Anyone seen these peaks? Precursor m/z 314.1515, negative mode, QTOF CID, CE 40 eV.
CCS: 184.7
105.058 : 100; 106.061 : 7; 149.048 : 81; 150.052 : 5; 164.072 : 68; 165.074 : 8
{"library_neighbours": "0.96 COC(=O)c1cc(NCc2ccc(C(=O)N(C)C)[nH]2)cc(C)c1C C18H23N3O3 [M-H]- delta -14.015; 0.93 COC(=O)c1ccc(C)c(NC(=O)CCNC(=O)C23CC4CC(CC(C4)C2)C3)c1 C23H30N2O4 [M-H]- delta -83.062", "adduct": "[M-H]-", "neutral_mass": "315.1583", "candidate_formulas": "C17H21N3O3 (+1.5 ppm), C14H22FN3O4 (-2.1 ppm), C12H27FNO5P (-7.3 ppm), C10H26N3O6P (+9.1 ppm); 34 CHNOPSFCl formulas within 10 ppm", "formula": "C17H21N3O3", "precursor_ion": "C17H20N3O3-", "fragments": "164.072 C9H10NO2-; 149.048 C8H7NO2-; 105.058 C7H7N-", "rdbe": "9", "smiles": "COC(=O)c1ccc(C)c(NCc2ccc(C(=O)N(C)C)[nH]2)c1"}
